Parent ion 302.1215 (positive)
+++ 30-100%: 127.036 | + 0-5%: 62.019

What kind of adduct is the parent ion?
[M+H]+
Which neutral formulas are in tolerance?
C10H19N7S2 (-0.4 ppm), C15H13F2N5 (+1.1 ppm), C12H22F3NS2 (-1.2 ppm), C9H15N7O5 (+2.5 ppm); 16 CHNOPSFCl formulas within 5 ppm
Best-fit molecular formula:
C15H13F2N5
SMILES:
Fc1cccc(F)c1CNc1ncnc2c1ncn2C1CC1
Instrument:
Orbitrap ID-X
CE:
NCE 60%
